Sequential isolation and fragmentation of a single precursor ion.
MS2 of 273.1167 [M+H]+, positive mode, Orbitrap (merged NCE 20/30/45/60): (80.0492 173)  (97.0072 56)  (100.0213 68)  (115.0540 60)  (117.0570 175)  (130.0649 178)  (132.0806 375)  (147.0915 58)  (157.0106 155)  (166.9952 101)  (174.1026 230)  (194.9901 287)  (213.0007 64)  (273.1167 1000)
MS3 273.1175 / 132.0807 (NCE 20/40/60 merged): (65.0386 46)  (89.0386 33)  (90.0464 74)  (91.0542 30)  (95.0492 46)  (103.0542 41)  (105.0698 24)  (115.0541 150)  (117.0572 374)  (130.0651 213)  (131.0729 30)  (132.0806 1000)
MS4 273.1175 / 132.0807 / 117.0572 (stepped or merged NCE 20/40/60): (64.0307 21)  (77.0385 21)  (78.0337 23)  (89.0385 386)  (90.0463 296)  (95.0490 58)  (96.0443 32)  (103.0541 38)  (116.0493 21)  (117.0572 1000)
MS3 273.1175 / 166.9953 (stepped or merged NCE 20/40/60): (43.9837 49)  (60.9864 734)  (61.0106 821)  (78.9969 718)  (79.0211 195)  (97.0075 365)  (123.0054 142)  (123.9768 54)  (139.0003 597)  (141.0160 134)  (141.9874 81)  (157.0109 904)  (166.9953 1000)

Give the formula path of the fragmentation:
C14H17N4S+, minus C5H7N3S gives C9H10N+, minus CH3 gives C8H7N+
Neutral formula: C14H16N4S. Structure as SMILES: c1cncc(C2CCCN2c2nc(C3CC3)ns2)c1.
